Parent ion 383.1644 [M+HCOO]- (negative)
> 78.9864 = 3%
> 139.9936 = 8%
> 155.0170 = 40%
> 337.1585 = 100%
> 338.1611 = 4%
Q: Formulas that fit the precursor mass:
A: C17H26N2O3S (-0.6 ppm), C17H23FN2O4 (+5.9 ppm), C12H24ClFN6O2 (+8.5 ppm), C20H22N2O3 (+9.3 ppm); 45 CHNOPSFCl formulas within 10 ppm
Q: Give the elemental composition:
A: C17H26N2O3S
Q: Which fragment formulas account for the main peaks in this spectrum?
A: 337.1585 C17H25N2O3S-, 155.0170 C7H7O2S-, 139.9936 C6H4O2S-
Q: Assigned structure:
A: O=S(C)(=O)c1ccc(C(=O)NCCN2CCCCC2CC)cc1
Q: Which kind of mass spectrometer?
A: Bruker timsTOF Pro 2
Q: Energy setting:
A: 20/40/60 eV combined
Q: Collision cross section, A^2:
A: 199.1
